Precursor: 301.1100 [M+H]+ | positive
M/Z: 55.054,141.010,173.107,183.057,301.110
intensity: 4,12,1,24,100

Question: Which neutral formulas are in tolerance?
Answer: C17H17ClN2O (-0.7 ppm), C11H18F2O7 (+2.2 ppm), C10H14ClFN8 (+4.4 ppm); 18 CHNOPSFCl formulas within 5 ppm
Question: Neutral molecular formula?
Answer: C17H17ClN2O
Question: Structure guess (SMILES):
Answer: Clc1ccc(OCCCCn2cnc3ccccc32)cc1
Question: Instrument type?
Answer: Orbitrap ID-X
Question: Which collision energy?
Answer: NCE 20
